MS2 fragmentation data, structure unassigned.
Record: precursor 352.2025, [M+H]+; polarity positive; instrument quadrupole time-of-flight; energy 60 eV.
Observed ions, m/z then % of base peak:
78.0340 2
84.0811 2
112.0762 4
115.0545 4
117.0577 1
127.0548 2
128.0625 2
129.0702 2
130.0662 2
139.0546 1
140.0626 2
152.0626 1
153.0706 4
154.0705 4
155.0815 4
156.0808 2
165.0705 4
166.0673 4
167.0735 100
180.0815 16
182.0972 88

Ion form [M+H]+; neutral M computed as 352.2025 - 1.0073 = 351.1952.
Mass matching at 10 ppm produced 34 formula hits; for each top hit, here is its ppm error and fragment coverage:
C21H25N3O2 +1.6 ppm, 94%
C17H21N9 +9.2 ppm, 92%
C26H25N -9.9 ppm, 92%
Top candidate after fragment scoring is C21H25N3O2 at +1.6 ppm with RDBE 11.
The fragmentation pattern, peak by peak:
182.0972 C13H12N+, loss of C8H14N2O2
180.0815 C13H10N+, loss of C8H16N2O2
167.0735 C12H9N+, loss of C9H17N2O2
166.0673 C12H8N+, loss of C9H18N2O2
165.0705 C13H9+, loss of C8H17N3O2
155.0815 C7H11N2O2+, loss of C14H15N
153.0706 C12H9+, loss of C9H17N3O2
112.0762 C6H10NO+, loss of C15H16N2O
Annotation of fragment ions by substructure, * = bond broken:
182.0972 *C(C)c1ccc(-c2cccnc2)cc1
180.0815 *C(C)c1ccc(-c2cccnc2)cc1
167.0735 *C(*)c1ccc(-c2cccnc2)cc1
166.0673 *C(*)c1ccc(-c2cccnc2)cc1
Everything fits 1-acetyl-N-{1-[4-(pyridin-3-yl)phenyl]ethyl}piperidine-4-carboxamide, C21H25N3O2, SMILES c1(-c2ccc(C(C)NC(=O)C3CCN(C(C)=O)CC3)cc2)cccnc1.
